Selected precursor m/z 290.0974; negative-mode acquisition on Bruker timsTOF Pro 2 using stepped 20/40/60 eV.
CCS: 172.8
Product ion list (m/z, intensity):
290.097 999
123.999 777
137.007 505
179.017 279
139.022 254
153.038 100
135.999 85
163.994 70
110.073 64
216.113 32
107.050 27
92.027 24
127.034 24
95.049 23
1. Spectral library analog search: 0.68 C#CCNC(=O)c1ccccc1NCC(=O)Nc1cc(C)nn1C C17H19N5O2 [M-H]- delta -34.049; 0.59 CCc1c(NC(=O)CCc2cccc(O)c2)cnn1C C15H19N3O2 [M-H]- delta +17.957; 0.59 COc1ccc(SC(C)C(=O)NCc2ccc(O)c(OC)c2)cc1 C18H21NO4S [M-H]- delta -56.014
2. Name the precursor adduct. [M-H]-
3. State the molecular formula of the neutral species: C14H17N3O2S
4. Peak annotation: 179.017 C9H7O2S-, 139.022 C7H7OS-, 137.007 C7H5OS-
5. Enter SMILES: COc1ccc(SCC(=O)Nc2cc(C)nn2C)cc1
